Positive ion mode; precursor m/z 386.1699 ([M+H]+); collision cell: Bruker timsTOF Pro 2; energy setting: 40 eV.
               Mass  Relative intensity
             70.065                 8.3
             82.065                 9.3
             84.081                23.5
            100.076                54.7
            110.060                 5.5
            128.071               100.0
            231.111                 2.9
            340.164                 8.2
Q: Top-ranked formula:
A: C18H22F3N3O3
Q: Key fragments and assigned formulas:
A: 128.071 C6H10NO2+, 100.076 C5H10NO+, 84.081 C5H10N+, 82.065 C5H8N+, 70.065 C4H8N+
Q: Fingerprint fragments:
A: 70.065 = pyrrolinium (proline/pyrrolidine immonium)
Q: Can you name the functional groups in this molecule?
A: carboxylic acid, amide, tertiary amine, aniline nitrogen, benzene ring, piperazine, pyrrolidine
Q: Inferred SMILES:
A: O=C(O)C1CCCN1CC(=O)N1CCN(c2cccc(C(F)(F)F)c2)CC1
Q: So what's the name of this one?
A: (2R)-1-(2-oxo-2-{4-[3-(trifluoromethyl)phenyl]piperazin-1-yl}ethyl)pyrrolidine-2-carboxylic acid
